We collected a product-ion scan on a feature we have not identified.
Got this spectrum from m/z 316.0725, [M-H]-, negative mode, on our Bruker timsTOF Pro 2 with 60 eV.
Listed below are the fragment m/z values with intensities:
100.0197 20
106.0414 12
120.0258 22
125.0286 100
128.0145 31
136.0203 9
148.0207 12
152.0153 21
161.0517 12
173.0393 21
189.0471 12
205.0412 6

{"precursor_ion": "C13H10F4N3O2-", "formula": "C13H11F4N3O2", "smiles": "Cc1cc(C(=O)Nc2ccc(F)cc2OCC(F)(F)F)[nH]n1", "name": "N-[4-fluoro-2-(2,2,2-trifluoroethoxy)phenyl]-3-methyl-1H-pyrazole-5-carboxamide"}
